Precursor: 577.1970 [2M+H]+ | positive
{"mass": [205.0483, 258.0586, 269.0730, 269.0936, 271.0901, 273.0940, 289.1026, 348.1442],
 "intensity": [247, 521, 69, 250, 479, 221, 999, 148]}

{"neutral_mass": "288.0944", "formula": "C12H17FN2O3S", "smiles": "CNS(=O)(=O)c1ccc(NC2CCCC2O)c(F)c1", "instrument": "Bruker timsTOF Pro 2", "collision_energy": "stepped 20/40/60 eV", "ccs": "221.1"}
